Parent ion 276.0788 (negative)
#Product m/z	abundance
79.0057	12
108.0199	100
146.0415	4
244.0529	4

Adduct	[M-H]-
Neutral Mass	277.0863
Formula	C13H12FN3O3
Precursor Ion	C13H11FN3O3-
Fragments	244.0529 C12H7FN3O2-; 108.0199 C4H2N3O-; 79.0057 C4HNO-
Smiles	COC(=O)c1n[nH]cc1NC(=O)Cc1cccc(F)c1
Instrument	Bruker timsTOF Pro 2
Collision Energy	40 eV
Ccs	164.2
